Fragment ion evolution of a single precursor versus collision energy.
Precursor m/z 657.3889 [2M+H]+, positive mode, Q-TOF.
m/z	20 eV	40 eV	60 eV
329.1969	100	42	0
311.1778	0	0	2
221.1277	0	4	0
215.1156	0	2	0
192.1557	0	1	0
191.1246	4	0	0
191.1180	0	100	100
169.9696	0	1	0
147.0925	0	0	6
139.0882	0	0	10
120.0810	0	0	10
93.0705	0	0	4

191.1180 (C11H15N2O+) becomes the base peak at high energy, while 329.1969 (C18H25N4O2+) holds that role at low energy.
Question: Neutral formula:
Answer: C18H24N4O2
Question: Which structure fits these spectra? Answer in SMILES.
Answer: Cc1n[nH]c(C)c1C1COCCN1C(=O)c1cccc(C(C)C)n1
